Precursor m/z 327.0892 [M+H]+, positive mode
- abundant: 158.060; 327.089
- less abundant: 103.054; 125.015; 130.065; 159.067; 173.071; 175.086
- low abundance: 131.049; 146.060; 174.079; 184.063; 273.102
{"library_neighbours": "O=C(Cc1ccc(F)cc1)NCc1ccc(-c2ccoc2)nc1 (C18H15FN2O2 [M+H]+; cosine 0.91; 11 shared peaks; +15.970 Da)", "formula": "C18H15ClN2O2", "fragments": "175.086 C10H11N2O+, 158.060 C10H8NO+, 130.065 C9H8N+, 125.015 C7H6Cl+, 103.054 C8H7+", "smiles": "O=C(Cc1ccccc1Cl)NCc1cncc(-c2ccco2)c1", "instrument": "Orbitrap ID-X", "collision_energy": "NCE 15/20/60 merged"}
